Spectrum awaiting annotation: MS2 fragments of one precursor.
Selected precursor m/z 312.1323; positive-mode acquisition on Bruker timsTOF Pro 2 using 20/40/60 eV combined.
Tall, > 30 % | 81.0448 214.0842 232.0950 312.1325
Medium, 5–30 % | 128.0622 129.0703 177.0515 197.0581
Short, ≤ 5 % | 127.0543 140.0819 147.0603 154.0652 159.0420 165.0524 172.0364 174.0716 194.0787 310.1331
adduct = [M+H]+
formula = C15H16F3N3O
smiles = OC1CC(c2cccc(C(F)(F)F)c2)N(Cc2c[nH]cn2)C1
